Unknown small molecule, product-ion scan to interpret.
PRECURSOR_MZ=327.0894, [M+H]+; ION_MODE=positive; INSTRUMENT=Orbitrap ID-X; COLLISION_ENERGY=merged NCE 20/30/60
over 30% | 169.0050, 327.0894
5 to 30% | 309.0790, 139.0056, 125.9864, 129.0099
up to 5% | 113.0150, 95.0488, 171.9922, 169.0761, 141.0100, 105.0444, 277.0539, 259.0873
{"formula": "C18H15ClN2O2", "smiles": "COc1ccc(Cl)cc1C(=O)Nc1cccc2ccc(C)nc12", "name": "5-chloro-2-methoxy-N-(2-methylquinolin-8-yl)benzamide"}
